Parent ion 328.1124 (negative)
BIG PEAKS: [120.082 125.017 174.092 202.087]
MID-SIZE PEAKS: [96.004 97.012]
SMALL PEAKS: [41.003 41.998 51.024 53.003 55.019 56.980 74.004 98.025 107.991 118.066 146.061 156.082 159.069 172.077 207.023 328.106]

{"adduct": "[M-H]-", "candidate_formulas": "C17H19N3O2S (-0.4 ppm), C9H21ClFN7OS (-1.2 ppm), C12H14F3N7O (-4.6 ppm); 26 CHNOPSFCl formulas within 5 ppm", "formula": "C17H19N3O2S", "fragments": "202.087 C12H12NO2-, 174.092 C11H12NO-, 146.061 C9H8NO-, 125.017 C5H5N2S-, 120.082 C8H10N-", "diagnostic_ions": "41.998 = cyanate", "smiles": "Cc1ccc(NC(=O)CCC(=O)NN=Cc2cccs2)cc1C", "instrument": "Orbitrap ID-X, MSn scans merged into one pseudo-MS2", "collision_energy": "stepped or merged NCE 15/20/40/60"}
